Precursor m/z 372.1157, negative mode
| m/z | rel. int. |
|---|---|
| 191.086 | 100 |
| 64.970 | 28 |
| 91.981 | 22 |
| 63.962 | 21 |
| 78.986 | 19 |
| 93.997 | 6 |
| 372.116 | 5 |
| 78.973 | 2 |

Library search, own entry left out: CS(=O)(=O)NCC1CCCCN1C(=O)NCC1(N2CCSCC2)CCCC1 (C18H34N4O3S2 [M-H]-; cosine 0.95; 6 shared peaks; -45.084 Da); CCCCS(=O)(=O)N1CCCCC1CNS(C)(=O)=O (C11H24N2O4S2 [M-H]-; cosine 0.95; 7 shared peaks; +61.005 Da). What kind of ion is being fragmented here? [M-H]-. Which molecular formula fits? C16H24ClN3O3S. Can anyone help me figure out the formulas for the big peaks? 191.086 C7H15N2O2S-, 91.981 CH2NO2S-, 64.970 HO2S-. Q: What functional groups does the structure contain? sulfonamide, urea, benzene ring, piperidine, aryl chloride. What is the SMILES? CS(=O)(=O)NCC1CCCCN1C(=O)NCCc1ccc(Cl)cc1. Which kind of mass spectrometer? Orbitrap ID-X, MSn scans merged into one pseudo-MS2. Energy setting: NCE 15/20/40/60 merged.
